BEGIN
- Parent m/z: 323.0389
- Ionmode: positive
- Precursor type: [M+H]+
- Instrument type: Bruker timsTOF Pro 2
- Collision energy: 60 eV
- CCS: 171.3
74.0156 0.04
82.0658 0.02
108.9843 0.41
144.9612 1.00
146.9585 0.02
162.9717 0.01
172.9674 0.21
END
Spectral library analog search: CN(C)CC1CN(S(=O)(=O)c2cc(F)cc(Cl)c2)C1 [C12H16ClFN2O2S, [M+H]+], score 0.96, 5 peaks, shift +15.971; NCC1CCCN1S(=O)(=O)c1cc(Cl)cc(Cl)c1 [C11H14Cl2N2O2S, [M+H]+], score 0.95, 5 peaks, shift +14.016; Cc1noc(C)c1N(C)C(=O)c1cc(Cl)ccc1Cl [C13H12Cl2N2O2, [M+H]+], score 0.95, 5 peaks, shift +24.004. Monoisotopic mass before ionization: 322.0310. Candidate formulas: C7H13ClF2N4O4S (+0.7 ppm), C9H17Cl2FN2O3S (-1.5 ppm), C12H16Cl2N2O2S (+2.1 ppm), C10H18Cl2FO4P (+3.9 ppm), C12H11N4O3PS (+8.3 ppm); 105 CHNOPSFCl formulas within 10 ppm. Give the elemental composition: C12H16Cl2N2O2S. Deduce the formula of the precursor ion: C12H17Cl2N2O2S+. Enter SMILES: CNC1CCCN(S(=O)(=O)c2ccc(Cl)c(Cl)c2)C1.
